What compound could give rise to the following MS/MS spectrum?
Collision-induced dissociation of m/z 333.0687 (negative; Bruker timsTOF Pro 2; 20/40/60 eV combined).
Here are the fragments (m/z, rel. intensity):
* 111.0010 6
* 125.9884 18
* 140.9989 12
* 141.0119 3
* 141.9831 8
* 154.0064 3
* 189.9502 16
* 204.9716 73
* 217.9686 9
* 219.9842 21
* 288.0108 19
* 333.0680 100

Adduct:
[M-H]-
Which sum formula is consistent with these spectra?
C13H19ClN2O4S
Canonical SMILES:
COc1ccc(S(=O)(=O)NCCCC(=O)N(C)C)cc1Cl
